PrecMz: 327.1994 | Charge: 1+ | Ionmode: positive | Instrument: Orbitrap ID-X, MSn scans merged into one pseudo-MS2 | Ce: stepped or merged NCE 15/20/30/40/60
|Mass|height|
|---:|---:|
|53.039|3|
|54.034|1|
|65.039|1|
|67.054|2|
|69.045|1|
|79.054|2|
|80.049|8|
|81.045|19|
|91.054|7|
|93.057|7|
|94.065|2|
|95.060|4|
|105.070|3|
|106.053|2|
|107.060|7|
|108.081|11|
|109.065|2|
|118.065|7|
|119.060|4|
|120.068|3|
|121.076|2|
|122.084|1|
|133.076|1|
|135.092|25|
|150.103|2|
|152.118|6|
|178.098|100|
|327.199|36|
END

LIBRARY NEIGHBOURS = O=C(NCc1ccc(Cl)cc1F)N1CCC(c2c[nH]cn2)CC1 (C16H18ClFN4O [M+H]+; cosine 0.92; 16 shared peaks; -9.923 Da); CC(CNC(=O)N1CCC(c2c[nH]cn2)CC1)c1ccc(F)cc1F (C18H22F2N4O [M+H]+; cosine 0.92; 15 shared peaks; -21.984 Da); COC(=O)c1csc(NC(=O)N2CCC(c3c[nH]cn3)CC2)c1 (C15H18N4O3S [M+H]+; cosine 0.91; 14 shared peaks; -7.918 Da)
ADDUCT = [M+H]+
CANDIDATE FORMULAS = C16H24F2N4O (+0.9 ppm), C10H26N6O6 (+2.3 ppm), C13H25F3N4O2 (-2.6 ppm); 14 CHNOPSFCl formulas within 5 ppm
FORMULA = C16H24F2N4O
FRAGMENTS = 178.098 C9H12N3O+, 135.092 C8H11N2+, 81.045 C4H5N2+
SMILES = c1nc[nH]c1C1CCN(C(=O)NCC2CCCCC2(F)F)CC1
